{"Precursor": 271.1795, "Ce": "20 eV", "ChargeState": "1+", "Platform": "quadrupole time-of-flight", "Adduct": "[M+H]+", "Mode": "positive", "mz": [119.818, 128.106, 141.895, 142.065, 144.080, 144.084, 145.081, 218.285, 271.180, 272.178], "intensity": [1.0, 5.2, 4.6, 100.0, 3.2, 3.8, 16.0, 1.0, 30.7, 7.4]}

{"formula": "C17H22N2O", "fragments": "144.080 C10H10N+; 142.065 C10H8N+; 128.106 C7H14NO+", "smiles": "CC1CCN(Cc2cccc3ncccc23)C(CO)C1", "name": "rac-[(2R,4S)-4-methyl-1-[(quinolin-5-yl)methyl]piperidin-2-yl]methanol"}
